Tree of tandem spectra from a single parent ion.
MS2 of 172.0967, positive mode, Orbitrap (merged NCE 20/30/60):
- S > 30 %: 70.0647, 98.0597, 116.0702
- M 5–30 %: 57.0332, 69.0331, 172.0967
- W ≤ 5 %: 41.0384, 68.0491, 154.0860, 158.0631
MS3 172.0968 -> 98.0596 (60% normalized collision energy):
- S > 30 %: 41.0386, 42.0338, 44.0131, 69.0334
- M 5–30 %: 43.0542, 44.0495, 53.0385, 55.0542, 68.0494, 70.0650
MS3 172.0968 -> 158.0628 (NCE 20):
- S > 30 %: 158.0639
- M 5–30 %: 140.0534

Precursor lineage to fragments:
C8H14NO3+ -(C3H6O2)-> C5H8NO+
Which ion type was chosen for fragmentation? [M+H]+
Best-fit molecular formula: C8H13NO3
Structure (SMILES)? CCC(=O)N1CCC(C(=O)O)C1
